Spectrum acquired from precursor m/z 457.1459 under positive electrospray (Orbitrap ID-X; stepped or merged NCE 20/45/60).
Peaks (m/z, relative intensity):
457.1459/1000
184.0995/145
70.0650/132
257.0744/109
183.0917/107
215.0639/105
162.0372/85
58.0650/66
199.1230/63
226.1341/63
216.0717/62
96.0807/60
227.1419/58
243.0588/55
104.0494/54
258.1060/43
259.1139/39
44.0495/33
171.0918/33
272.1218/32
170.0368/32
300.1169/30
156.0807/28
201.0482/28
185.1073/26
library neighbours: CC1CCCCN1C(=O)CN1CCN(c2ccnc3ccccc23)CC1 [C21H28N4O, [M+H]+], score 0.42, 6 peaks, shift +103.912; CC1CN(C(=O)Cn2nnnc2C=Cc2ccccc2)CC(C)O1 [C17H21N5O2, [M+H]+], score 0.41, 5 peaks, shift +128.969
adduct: [M+H]+
formula: C23H25ClN4O2S
precursor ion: C23H26ClN4O2S+
fragments: 257.0744 C14H13N2OS+; 226.1341 C14H16N3+; 215.0639 C12H11N2S+; 199.1230 C13H15N2+; 184.0995 C12H12N2+; 183.0917 C12H11N2+; 70.0650 C4H8N+; 58.0650 C3H8N+
smiles: COc1ccc(NC(=O)CSC2=NC3(CCN(C)CC3)N=C2c2ccccc2)cc1Cl
